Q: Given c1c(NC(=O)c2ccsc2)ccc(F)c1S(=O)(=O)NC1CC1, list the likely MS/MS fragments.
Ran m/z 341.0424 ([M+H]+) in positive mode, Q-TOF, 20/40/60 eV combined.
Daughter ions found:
187.043 999
110.990 758
219.015 383
220.023 281
171.056 241
158.041 94
267.990 93
270.003 91
251.995 88
159.048 65
341.043 59
82.995 55
